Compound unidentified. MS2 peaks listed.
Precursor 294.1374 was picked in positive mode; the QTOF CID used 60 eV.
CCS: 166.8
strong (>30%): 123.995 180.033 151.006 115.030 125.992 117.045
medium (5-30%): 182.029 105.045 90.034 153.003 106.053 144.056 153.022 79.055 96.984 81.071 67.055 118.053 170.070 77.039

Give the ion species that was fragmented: [M+H]+. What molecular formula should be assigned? C15H20ClN3O. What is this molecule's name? 5-chloro-6-[4-(2-hydroxyethyl)azepan-1-yl]-2-methylpyridine-3-carbonitrile. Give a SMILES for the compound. Cc1nc(N2CCCC(CCO)CC2)c(Cl)cc1C#N.
